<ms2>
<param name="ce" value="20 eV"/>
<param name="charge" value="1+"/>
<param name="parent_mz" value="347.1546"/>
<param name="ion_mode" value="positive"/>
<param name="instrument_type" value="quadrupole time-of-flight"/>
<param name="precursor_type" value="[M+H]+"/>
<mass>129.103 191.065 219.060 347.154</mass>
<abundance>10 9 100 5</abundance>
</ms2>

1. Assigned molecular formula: C17H22N4O2S
2. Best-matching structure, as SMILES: O=C(N)C1CCCN(C(=O)CSc2nc(C)c(C)c(C)c2C#N)C1
